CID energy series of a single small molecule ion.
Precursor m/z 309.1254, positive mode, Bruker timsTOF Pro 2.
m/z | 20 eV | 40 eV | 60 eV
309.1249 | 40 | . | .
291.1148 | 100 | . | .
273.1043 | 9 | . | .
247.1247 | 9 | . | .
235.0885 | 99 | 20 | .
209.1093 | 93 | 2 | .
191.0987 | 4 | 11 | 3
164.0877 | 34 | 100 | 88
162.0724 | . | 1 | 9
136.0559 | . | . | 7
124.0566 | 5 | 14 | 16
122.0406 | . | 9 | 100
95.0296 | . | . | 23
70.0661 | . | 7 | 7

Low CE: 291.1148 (C15H16FN2O3+) most intense. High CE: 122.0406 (C7H5FN+) most intense.
Q: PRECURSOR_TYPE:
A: [M+H]+
Q: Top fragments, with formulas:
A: 291.1148 C15H16FN2O3+; 235.0885 C12H12FN2O2+; 209.1093 C11H14FN2O+; 191.0987 C11H12FN2+; 164.0877 C10H11FN+; 124.0566 C7H7FN+; 122.0406 C7H5FN+; 95.0296 C6H4F+
Q: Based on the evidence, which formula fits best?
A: C15H17FN2O4
Q: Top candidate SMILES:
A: CC(C(=O)O)C(=O)NC1CCCN(c2ccccc2F)C1=O
